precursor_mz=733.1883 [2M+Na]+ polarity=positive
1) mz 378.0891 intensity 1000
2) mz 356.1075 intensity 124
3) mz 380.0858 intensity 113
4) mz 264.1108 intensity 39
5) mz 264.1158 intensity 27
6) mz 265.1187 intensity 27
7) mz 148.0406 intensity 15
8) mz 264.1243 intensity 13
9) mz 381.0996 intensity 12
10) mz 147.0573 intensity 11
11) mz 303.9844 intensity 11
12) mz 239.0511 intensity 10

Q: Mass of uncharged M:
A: 355.0991
Q: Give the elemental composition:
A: C18H17N3O3S
Q: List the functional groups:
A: amide, aniline nitrogen, nitrile, sulfonamide, benzene ring
Q: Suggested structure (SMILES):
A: Cc1cc(C#N)ccc1C(=O)Nc1cccc(N2CCCS2(=O)=O)c1
Q: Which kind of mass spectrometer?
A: Bruker timsTOF Pro 2
Q: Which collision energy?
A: 60 eV
Q: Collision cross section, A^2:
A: 265.7
